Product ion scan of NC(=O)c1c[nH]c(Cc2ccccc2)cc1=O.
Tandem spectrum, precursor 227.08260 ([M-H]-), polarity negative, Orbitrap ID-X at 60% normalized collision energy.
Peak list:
intense, >30%: 41.99842 115.05547 184.07667 | moderate, 5-30%: 65.99848 68.01414 93.02205 209.07170 | faint, <5%: 65.01446
